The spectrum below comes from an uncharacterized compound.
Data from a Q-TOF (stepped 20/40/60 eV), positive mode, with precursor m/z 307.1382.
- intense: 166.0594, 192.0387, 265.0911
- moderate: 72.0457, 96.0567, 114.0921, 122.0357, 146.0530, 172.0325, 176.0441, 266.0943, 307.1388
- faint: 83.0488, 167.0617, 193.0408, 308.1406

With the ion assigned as [M+H]+, the free molecule has mass 307.1382 - 1.0073 = 306.1309.
formula_candidates=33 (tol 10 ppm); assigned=C12H17F3N4O2; error=+1.8 ppm; rdbe=5
Going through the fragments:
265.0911 C9H12F3N4O2+, loss of propene (C3H6)
192.0387 C6H5F3N3O+, loss of C6H13NO
166.0594 C5H7F3N3+, loss of C7H11NO2
146.0530 C5H6F2N3+, loss of C7H12FNO2
114.0921 C6H12NO+, loss of C6H6F3N3O
Observed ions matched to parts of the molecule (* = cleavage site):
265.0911 *N(CC)C(=O)C(=O)Nc1ccn(CC(F)(F)F)n1
192.0387 *C(=O)Nc1ccn(CC(F)(F)F)n1
166.0594 *Nc1ccn(CC(F)(F)F)n1
114.0921 *C(=O)N(CC)C(C)C
All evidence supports C12H17F3N4O2 with the connectivity CCN(C(=O)C(=O)Nc1ccn(CC(F)(F)F)n1)C(C)C.
